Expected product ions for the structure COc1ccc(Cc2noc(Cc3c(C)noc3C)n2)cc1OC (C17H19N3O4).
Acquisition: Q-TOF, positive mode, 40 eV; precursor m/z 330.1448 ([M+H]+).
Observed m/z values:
91.0543; I=4 C7H7+
107.0494; I=11 C7H7O+
108.0568; I=6
110.0603; I=3 C6H8NO+
135.0444; I=4 C8H7O2+
136.0519; I=3 C6H6N3O+
147.0558; I=3
151.0757; I=100 C9H11O2+
162.0789; I=7 C9H10N2O+
194.0931; I=2 C9H12N3O2+
